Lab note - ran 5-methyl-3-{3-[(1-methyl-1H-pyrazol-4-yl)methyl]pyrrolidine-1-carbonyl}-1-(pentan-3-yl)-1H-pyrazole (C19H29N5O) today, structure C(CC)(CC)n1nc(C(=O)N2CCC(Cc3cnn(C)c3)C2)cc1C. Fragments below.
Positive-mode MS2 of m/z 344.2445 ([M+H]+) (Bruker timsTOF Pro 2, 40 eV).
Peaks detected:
109.040|999(C5H5N2O+)  149.108|23(C9H13N2+)  166.134|165(C9H16N3+)  179.118|161(C10H15N2O+)  274.167|43(C14H20N5O+)
